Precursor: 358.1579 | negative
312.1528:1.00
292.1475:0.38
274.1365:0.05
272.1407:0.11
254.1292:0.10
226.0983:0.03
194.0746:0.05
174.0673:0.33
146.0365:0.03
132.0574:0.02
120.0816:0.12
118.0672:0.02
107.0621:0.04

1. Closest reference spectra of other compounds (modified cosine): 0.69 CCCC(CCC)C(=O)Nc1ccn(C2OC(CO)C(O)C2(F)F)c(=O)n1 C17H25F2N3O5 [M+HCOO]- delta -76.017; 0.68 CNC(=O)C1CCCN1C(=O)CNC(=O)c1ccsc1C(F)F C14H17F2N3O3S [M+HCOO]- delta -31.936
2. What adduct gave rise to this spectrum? [M+HCOO]-
3. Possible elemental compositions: C15H21F2N3O2 (-1.6 ppm), C11H28N3O3PS (+2.5 ppm), C16H25FNO2P (-3.2 ppm), C10H19N9O3 (-4.4 ppm), C13H26F2NO3P (-6.8 ppm); 27 CHNOPSFCl formulas within 10 ppm
4. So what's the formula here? C15H21F2N3O2
5. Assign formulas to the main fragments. 312.1528 C15H20F2N3O2-, 274.1365 C15H17FN3O-, 272.1407 C15H18N3O2-, 254.1292 C15H16N3O-, 174.0673 C9H8N3O-
6. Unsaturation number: 6
7. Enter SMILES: O=C(NCC(F)(F)C1(O)CCCCC1)c1n[nH]c2c1CCC2
8. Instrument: Bruker timsTOF Pro 2
9. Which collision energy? 20/40/60 eV combined
10. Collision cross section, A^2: 182.4
